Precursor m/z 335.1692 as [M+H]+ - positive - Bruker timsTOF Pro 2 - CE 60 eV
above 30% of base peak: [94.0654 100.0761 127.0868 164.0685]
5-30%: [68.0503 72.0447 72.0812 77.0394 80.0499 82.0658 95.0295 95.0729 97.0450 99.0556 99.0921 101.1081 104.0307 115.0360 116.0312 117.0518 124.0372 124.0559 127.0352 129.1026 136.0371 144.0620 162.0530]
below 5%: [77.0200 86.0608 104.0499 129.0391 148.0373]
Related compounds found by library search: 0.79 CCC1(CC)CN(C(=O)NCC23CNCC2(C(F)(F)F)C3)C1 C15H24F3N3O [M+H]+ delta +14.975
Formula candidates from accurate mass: C14H21F3N4O2 (+0.8 ppm), C16H27FO4S (+1.5 ppm), C16H30O3S2 (-5.1 ppm), C10H17F3N10 (+8.8 ppm), C14H26F4O2S (+8.9 ppm); 37 CHNOPSFCl formulas within 10 ppm
Which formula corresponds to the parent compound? C14H21F3N4O2
Functional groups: lactam; secondary amine; urea; piperidine; piperazine; pyrrolidine; trifluoromethyl
Give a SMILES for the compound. CCN1CCN(C(=O)NCC23CNCC2(C(F)(F)F)C3)CC1=O
